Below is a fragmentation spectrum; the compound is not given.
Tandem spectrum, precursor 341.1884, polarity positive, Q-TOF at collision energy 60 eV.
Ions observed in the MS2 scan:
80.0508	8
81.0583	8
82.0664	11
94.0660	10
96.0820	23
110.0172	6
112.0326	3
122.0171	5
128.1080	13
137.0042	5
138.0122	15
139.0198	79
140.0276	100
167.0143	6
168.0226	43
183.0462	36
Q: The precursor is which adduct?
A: [M+H]+
Q: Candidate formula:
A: C17H25FN2O4
Q: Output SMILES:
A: COc1ccc(F)c(C(=O)N(C)CC2CC(OC)CN2C)c1OC
Q: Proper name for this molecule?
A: 6-fluoro-2,3-dimethoxy-N-{[(2S,4S)-4-methoxy-1-methylpyrrolidin-2-yl]methyl}-N-methylbenzamide
